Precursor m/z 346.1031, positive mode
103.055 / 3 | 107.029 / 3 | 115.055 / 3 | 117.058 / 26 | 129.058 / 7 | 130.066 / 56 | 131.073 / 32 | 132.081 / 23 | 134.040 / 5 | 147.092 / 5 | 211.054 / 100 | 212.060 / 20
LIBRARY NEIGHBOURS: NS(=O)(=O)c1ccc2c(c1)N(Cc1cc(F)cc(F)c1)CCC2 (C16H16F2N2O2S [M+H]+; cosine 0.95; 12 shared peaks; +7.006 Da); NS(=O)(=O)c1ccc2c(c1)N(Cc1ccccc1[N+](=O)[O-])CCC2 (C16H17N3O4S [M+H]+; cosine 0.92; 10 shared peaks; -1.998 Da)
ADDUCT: [M+H]+
FORMULA: C17H16FN3O2S
PRECURSOR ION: C17H17FN3O2S+
SMILES: NS(=O)(=O)c1ccc2c(c1)N(Cc1ccc(C#N)cc1F)CCC2
INSTRUMENT: Bruker timsTOF Pro 2
COLLISION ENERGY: 60 eV
CCS: 179.2
